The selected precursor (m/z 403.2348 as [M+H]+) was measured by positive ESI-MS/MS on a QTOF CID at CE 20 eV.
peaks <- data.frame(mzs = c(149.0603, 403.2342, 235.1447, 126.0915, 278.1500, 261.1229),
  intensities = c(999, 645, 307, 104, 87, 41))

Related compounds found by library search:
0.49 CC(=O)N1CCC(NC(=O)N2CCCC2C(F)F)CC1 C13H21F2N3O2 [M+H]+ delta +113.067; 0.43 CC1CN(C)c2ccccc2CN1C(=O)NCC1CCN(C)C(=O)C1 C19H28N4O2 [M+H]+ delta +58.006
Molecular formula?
C21H30N4O4
Which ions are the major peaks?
278.1500 C14H20N3O3+; 261.1229 C14H17N2O3+; 235.1447 C13H19N2O2+; 149.0603 C9H9O2+; 126.0915 C7H12NO+
Report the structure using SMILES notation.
CCCN1CC(NC(=O)N2CCN(C(=O)c3ccc(C)c(OC)c3)CC2)CC1=O
